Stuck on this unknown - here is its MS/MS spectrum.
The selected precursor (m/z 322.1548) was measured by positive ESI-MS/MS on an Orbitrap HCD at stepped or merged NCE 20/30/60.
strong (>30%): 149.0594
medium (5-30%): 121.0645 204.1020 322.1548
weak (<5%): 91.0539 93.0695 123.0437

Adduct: [M+H]+
Formula: C19H19N3O2
Smiles: c1ccc2c(c1)ncn2C1CN(Cc2ccc3c(c2)OCCO3)C1
